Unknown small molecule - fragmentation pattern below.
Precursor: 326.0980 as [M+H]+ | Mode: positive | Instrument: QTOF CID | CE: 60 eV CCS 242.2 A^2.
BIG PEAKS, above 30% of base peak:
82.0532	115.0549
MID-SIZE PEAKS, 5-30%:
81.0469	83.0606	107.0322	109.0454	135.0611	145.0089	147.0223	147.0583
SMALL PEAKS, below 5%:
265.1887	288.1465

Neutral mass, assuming [M+H]+: 326.0980 - 1.0073 = 325.0907 Da.
formula_candidates=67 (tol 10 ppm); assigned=C14H16FN3O3S; error=+3.3 ppm; rdbe=8
With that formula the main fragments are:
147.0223 C4H7N2O2S+, loss of C10H10FNO
135.0611 C9H8F+, loss of C5H9N3O3S
109.0454 C7H6F+, loss of C7H11N3O3S; fluorobenzyl
83.0606 C4H7N2+, loss of C10H10FNO3S
82.0532 C4H6N2+, loss of C10H11FNO3S
Annotation: Cn1cc(S(=O)(=O)N2CC(O)CC2c2ccc(F)cc2)cn1, C14H16FN3O3S
